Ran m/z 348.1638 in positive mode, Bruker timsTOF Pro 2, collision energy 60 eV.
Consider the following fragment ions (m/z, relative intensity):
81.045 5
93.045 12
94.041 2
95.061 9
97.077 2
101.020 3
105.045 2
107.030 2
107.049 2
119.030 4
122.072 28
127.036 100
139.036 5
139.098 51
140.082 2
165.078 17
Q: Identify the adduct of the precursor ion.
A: [M+H]+
Q: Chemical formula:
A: C17H19F2N5O
Q: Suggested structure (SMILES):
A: CN(C)c1ccnc(NC(=O)NC2(c3c(F)cccc3F)CCC2)n1
